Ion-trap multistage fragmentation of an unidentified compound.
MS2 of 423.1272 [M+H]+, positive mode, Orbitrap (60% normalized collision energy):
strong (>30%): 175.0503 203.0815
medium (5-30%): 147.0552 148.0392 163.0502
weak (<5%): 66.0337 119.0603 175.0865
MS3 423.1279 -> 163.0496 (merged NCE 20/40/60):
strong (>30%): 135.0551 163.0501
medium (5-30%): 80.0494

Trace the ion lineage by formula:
C19H18F3N4O4+ -(C11H11F3N2O2)-> C8H7N2O2+
What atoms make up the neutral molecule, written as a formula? C19H17F3N4O4
Candidate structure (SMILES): O=C(NCCCn1nc(-c2ccco2)ccc1=O)Nc1ccc(OC(F)(F)F)cc1
